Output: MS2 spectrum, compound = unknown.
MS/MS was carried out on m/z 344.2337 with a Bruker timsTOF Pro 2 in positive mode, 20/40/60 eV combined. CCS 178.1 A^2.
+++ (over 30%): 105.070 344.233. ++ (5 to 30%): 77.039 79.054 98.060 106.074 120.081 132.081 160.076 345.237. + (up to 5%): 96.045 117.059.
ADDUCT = [M+H]+
FORMULA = C20H29N3O2
SMILES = CC1CCN(Cc2cccc(CNC(=O)CN3CCCC3=O)c2)CC1
